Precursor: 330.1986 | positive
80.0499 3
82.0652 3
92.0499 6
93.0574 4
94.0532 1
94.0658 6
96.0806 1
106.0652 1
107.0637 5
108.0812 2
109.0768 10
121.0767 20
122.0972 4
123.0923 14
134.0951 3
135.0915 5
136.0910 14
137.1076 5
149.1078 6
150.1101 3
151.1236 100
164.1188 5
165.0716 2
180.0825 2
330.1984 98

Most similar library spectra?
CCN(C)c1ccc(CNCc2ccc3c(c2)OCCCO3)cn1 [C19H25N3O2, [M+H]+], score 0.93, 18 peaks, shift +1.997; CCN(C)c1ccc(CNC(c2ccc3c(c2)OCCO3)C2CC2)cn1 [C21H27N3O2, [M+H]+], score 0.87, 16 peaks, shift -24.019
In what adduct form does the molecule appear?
[M+H]+
Best-fit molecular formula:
C19H24FN3O
Molecular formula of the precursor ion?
C19H25FN3O+
Please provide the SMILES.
CCN(C)c1ccc(CNC2CCCOc3c(F)cccc32)cn1
Instrument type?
Bruker timsTOF Pro 2
Collision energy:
20/40/60 eV combined
Collision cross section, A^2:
170.8
